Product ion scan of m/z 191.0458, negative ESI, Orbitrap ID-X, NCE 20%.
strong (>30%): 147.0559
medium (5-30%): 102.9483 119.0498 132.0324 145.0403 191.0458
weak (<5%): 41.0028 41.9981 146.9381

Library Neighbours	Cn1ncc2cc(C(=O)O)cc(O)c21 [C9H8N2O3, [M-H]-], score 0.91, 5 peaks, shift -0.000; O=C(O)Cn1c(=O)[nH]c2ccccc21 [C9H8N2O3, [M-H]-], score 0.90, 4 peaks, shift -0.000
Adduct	[M-H]-
Formula	C9H8N2O3
Fragments	147.0559 C8H7N2O-, 145.0403 C8H5N2O-, 132.0324 C7H4N2O-
Neutral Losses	CO2 (carbon dioxide) to 147.0559, CH2O2 (formic acid (or H2O + CO)) to 145.0403
Diagnostic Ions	41.9981 = cyanate
Groups	carboxylic acid, benzene ring, pyrazole
Smiles	O=C(O)Cn1[nH]c2ccccc2c1=O
